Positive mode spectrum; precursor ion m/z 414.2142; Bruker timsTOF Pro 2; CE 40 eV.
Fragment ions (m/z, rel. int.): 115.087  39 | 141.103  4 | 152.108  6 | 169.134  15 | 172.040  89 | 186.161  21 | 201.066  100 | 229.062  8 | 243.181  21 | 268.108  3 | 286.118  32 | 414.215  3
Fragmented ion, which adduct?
[M+H]+
Formula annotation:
C21H27N5O4
Annotation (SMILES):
NC(=O)C1CCCN(CCCNC(=O)CNC(=O)c2cnc3ccccc3c2O)C1
